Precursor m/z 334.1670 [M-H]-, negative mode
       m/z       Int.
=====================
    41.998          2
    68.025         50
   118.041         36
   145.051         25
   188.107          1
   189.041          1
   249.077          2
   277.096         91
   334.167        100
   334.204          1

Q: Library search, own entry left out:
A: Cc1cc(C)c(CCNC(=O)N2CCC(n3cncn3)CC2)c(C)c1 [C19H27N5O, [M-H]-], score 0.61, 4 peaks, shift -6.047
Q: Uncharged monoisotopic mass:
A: 335.1746
Q: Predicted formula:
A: C19H21N5O
Q: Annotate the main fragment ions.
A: 277.096 C15H11N5O-, 145.051 C7H5N4-, 68.025 C2H2N3-
Q: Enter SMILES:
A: CC(C)(C)C(NC(=O)c1ccnc(-n2cncn2)c1)c1ccccc1
Q: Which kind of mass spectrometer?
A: Orbitrap ID-X
Q: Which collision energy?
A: stepped or merged NCE 20/30/60
